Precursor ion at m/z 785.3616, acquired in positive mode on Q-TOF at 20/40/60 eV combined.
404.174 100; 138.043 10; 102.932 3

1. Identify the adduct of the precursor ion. [2M+Na]+
2. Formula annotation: C22H24FN3O2
3. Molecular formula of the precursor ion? C44H48F2N6NaO4+
4. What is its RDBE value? 12
5. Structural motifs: amide, tertiary amine, benzene ring, indole, morpholine, aryl fluoride
6. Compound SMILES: Cc1ccc2cc(C(=O)NCC3CN(Cc4ccc(F)cc4)CCO3)[nH]c2c1
